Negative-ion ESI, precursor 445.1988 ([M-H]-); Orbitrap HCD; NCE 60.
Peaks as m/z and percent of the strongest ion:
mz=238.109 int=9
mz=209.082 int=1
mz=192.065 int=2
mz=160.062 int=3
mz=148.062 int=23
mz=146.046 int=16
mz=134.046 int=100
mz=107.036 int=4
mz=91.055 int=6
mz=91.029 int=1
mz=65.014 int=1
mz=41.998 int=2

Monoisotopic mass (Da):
446.2066
Which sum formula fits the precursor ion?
C24H25N6O3-
Give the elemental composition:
C24H26N6O3
Rings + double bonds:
15
Substructures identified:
amide, methoxy, aniline nitrogen, benzene ring, pyrazole, pyrimidine
Inferred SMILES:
COc1cc(OC)cc(C(=O)NCCn2ncc3c(NCCc4ccccc4)ncnc32)c1
